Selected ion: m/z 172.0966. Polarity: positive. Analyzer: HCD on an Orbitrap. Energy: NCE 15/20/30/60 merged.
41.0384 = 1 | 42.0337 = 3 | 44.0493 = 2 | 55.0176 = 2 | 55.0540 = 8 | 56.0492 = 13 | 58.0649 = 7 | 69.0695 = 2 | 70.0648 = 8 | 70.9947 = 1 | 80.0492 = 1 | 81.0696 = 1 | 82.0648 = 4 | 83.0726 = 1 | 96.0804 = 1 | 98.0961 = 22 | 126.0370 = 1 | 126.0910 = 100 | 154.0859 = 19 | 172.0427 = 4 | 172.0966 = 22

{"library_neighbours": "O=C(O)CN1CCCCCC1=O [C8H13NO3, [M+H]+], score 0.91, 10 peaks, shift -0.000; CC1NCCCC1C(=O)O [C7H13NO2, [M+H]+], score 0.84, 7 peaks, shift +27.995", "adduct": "[M+H]+", "formula": "C8H13NO3", "smiles": "C1CCCC(=O)N1C(C)C(=O)O"}
